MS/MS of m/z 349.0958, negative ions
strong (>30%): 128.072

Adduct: [M-H]-
Formula: C17H19ClN2O4
Fragments: 128.072 C6H10NO2-
Smiles: O=C(O)C1CCN(C(=O)C2CCN(c3ccc(Cl)cc3)C2=O)CC1
Instrument: Bruker timsTOF Pro 2
Collision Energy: 40 eV
Ccs: 200.1
